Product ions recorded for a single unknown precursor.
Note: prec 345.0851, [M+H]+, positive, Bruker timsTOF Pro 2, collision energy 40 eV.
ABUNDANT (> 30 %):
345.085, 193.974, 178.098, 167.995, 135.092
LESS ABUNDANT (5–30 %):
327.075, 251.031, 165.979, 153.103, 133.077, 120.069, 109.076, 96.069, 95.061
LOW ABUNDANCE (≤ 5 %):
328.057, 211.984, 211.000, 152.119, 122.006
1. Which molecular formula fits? C16H16N4OS2
2. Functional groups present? amide; thiophene; imidazole; thiazole
3. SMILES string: Cc1cn2c(n1)CCC(NC(=O)c1csc(-c3ccsc3)n1)C2
